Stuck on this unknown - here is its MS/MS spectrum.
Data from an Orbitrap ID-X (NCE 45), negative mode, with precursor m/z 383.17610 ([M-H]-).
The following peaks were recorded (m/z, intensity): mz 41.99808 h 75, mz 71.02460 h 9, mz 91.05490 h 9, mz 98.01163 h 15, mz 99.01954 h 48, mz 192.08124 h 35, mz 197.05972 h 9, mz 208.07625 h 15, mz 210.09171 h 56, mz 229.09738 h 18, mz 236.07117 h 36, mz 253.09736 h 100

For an [M-H]- ion, the uncharged species has mass 383.17610 + 1.0073 = 384.1834 Da.
Within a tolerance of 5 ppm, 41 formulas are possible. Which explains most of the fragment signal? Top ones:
C25H24N2O2 -1.0 ppm, 100%
C12H23F3N8O3 -3.0 ppm, 100%
C22H25FN2O3 -4.0 ppm, 100%
C13H27F2N6O3P -4.3 ppm, 96%
Candidate C25H24N2O2 preferred (-1.0 ppm, RDBE 15); candidates such as C12H23F3N8O3 achieve the same coverage only with more heteroatom kinds.
Fragment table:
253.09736 C15H13N2O2-, loss of C10H10
236.07117 C15H10NO2-, loss of C10H13N
210.09171 C14H12NO-, loss of C11H11NO
99.01954 C3H3N2O2-, loss of C22H20
41.99808 CNO-, loss of C24H23NO; cyanate
Structural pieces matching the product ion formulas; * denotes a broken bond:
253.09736 *NC(=O)CNC(=O)c1ccc(-c2ccccc2)cc1
236.07117 *C(=O)CNC(=O)c1ccc(-c2ccccc2)cc1
210.09171 *CNC(=O)c1ccc(-c2ccccc2)cc1
99.01954 *NC(=O)CNC(*)=O
In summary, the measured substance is O=C(CNC(=O)c1ccc(-c2ccccc2)cc1)NC1CCCc2ccccc21, of composition C25H24N2O2.
